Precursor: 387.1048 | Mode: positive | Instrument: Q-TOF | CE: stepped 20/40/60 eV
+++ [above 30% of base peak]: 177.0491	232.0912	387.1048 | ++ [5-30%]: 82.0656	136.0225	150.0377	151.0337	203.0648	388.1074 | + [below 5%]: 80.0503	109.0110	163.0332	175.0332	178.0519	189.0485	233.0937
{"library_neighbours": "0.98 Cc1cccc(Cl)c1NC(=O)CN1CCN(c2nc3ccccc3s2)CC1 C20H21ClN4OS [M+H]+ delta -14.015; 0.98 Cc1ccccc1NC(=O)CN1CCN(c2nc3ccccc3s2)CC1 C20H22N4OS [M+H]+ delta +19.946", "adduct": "[M+H]+", "neutral_mass": "386.0968", "formula": "C19H19ClN4OS", "groups": "amide, tertiary amine, benzene ring, piperazine, thiazole, aryl chloride", "smiles": "O=C(CN1CCN(c2nc3ccccc3s2)CC1)Nc1ccccc1Cl"}
